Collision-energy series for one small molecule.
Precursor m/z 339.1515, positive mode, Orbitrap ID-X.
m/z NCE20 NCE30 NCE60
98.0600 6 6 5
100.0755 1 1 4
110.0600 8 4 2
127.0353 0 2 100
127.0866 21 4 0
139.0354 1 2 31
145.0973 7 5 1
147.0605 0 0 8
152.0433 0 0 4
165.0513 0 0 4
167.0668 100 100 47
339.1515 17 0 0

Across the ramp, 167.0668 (C10H9F2+) is the base peak at the low end and 127.0353 (C7H5F2+) at the high end.
Question: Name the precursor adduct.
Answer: [M+H]+
Question: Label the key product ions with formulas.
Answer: 167.0668 C10H9F2+; 139.0354 C8H5F2+; 127.0866 C6H11N2O+; 127.0353 C7H5F2+
Question: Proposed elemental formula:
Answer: C17H20F2N2O3
Question: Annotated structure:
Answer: NC(=O)C1(O)CCN(C(=O)C2(c3ccc(F)cc3F)CCC2)CC1
